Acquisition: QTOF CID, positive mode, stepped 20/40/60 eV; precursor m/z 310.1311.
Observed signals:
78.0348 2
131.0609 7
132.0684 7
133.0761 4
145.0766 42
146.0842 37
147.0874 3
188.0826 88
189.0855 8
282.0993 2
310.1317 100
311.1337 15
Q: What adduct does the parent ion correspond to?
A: [M+H]+
Q: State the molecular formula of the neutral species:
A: C16H15N5O2
Q: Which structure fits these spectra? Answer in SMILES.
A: CCn1cc(C#N)c(=O)n(Cc2c(C)nc3ccccn23)c1=O
Q: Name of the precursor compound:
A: 1-ethyl-3-({2-methylimidazo[1,2-a]pyridin-3-yl}methyl)-2,4-dioxo-1,2,3,4-tetrahydropyrimidine-5-carbonitrile
